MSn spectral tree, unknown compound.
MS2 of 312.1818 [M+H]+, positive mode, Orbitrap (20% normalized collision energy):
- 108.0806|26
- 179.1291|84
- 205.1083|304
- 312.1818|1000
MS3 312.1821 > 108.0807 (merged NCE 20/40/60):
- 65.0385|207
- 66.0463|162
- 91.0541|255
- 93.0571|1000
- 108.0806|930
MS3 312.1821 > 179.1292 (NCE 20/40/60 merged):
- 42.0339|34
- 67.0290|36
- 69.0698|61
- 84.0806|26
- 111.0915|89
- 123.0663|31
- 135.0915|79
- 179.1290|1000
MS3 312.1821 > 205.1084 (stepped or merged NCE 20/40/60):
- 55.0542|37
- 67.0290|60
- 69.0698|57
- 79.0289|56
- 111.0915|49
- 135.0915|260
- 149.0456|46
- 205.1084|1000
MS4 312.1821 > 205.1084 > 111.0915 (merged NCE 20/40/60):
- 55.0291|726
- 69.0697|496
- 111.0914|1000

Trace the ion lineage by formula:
C17H22N5O+ -(C10H12N4O)-> C7H10N+
C17H22N5O+ -(C8H7NO)-> C9H15N4+
C17H22N5O+ -(C7H9N)-> C10H13N4O+
- Molecular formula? C17H21N5O
- Which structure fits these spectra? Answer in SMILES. Cc1cccc(NC(=O)Nc2cc(N3CCCCC3)ncn2)c1
